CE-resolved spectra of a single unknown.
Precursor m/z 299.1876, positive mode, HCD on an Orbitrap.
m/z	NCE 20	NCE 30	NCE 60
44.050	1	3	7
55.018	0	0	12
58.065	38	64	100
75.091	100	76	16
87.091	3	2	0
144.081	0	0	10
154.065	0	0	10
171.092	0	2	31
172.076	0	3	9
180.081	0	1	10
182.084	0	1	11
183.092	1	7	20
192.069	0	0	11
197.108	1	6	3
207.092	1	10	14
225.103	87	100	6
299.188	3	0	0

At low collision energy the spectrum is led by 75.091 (C3H11N2+); at high energy, 58.065 (C3H8N+) takes over.
What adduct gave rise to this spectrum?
[M+H]+
What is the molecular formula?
C17H22N4O
Name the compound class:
Pyrroles / Substituted pyrroles
Structure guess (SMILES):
c1(NC(=O)C=C)cccc(-c2c[nH]cc2CN(C)CCN)c1
